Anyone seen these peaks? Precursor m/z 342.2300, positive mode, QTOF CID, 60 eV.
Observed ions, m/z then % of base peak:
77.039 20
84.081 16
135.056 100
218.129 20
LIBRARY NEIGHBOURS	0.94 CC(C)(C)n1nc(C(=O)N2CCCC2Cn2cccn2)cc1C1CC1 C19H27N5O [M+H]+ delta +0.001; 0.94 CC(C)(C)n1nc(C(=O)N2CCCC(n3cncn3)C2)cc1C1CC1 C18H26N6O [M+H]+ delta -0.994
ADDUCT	[M+H]+
CANDIDATE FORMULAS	C18H32ClN3O (-2.0 ppm), C19H27N5O (+3.4 ppm), C15H33ClFN3O2 (-5.3 ppm), C16H31N5OS (-6.5 ppm); 17 CHNOPSFCl formulas within 10 ppm
FORMULA	C19H27N5O
FRAGMENTS	218.129 C12H16N3O+; 135.056 C7H7N2O+; 84.081 C5H10N+
SMILES	C1CCC(Cn2cccn2)N1C(=O)c1cc(C2CC2)nn1C(C)(C)C
